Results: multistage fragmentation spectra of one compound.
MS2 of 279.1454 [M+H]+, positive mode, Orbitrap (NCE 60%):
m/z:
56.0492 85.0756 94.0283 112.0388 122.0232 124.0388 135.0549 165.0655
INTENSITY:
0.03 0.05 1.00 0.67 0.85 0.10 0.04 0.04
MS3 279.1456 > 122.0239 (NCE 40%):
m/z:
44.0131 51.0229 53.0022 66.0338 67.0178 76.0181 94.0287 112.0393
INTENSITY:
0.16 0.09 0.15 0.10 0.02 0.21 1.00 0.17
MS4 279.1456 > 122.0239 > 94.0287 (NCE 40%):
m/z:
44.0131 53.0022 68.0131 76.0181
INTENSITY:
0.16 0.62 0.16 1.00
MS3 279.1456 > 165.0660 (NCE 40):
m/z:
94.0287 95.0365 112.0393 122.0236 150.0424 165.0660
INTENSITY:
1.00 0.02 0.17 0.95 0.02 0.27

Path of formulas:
C13H19N4O3+ -(C7H15N3O)-> C6H4NO2+ -(CO)-> C5H4NO+
C13H19N4O3+ -(C5H10N2O)-> C8H9N2O2+
Question: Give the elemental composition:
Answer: C13H18N4O3
Question: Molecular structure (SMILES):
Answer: n1cc(O)cc(C(=O)N2CCN(C(=O)NCC)CC2)c1
